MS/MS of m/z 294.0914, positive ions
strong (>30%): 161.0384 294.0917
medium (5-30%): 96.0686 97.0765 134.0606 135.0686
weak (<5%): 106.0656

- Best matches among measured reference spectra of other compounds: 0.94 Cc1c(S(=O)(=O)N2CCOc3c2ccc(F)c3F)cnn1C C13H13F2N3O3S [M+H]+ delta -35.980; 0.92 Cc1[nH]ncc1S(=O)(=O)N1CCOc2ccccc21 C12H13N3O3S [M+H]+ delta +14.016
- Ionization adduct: [M+H]+
- Which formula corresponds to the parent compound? C13H15N3O3S
- Assigned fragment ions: 135.0686 C8H9NO+, 134.0606 C8H8NO+, 97.0765 C5H9N2+, 96.0686 C5H8N2+
- Double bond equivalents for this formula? 8
- Can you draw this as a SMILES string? c1ccc2c(c1)OCCN2S(=O)(=O)c1cn(C)nc1C
- Which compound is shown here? 4-[(1,3-dimethyl-1H-pyrazol-4-yl)sulfonyl]-3,4-dihydro-2H-1,4-benzoxazine
- MS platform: Bruker timsTOF Pro 2
- Energy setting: 20 eV
- Collision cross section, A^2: 162.4
